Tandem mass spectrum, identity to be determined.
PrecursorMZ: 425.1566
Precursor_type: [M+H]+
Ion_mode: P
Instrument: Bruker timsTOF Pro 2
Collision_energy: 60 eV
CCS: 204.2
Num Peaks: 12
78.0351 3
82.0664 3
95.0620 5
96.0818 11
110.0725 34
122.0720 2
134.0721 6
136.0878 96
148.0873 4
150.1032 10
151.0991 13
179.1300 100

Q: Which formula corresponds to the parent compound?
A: C21H21FN6OS
Q: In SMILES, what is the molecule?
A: Cc1nc(C2CCCN(Cc3nc4cc(-c5ccc(F)cc5)sc4c(=O)[nH]3)C2)n[nH]1
